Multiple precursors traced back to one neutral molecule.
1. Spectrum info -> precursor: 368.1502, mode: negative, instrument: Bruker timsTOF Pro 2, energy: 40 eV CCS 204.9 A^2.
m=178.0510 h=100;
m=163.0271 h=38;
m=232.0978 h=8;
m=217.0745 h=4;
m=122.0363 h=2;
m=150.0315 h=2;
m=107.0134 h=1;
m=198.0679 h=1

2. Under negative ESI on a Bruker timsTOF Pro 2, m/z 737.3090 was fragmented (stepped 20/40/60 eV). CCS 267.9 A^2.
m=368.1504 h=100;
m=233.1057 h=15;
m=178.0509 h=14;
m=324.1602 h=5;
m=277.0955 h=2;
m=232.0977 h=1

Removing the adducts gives 369.1575 from 368.1502 as [M-H]-; 369.1581 from 737.3090 as [2M-H]-.
1. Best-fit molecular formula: C21H23NO5
2. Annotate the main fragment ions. from the [2M-H]- precursor, 368.1504 C21H22NO5-, 324.1602 C20H22NO3-, 178.0509 C9H8NO3-
3. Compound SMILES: OC(=O)C1(C)CCN(C(=O)c2ccc(OCc3ccccc3)c(OC)c2)C1
